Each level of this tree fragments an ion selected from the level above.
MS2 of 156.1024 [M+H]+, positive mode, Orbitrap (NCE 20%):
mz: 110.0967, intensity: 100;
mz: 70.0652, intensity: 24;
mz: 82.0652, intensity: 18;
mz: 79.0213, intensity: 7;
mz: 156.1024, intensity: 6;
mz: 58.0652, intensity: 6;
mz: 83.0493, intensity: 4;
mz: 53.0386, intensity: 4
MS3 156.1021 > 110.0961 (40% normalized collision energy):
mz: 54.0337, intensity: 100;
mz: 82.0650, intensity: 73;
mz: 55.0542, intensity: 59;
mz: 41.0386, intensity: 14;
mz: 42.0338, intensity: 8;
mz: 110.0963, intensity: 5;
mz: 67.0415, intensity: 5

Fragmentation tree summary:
C8H14NO2+ -(CH2O2)-> C7H12N+
Predicted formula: C8H13NO2
Give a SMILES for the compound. O=C(O)C1(NC2CC2)CCC1
Proposed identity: 1-(cyclopropylamino)cyclobutane-1-carboxylic acid
